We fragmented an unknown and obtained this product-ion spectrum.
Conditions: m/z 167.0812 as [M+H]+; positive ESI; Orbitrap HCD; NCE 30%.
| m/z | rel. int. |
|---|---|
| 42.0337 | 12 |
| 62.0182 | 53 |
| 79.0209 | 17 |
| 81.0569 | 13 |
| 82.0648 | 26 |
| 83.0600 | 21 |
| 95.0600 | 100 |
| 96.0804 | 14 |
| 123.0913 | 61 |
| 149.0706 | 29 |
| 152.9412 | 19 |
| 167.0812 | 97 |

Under [M+H]+, neutral M equals 167.0812 - 1.0073 = 166.0739 Da.
Result: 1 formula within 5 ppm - C8H10N2O2, -1.8 ppm, RDBE 5.
Fragment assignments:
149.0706 C8H9N2O+, loss of water (H2O)
123.0913 C7H11N2+, loss of carbon dioxide (CO2)
95.0600 C5H7N2+, loss of C3H4O2
83.0600 C4H7N2+, loss of C4H4O2
Result: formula C8H10N2O2, SMILES Cn1ncc(C(=O)O)c1C1CC1
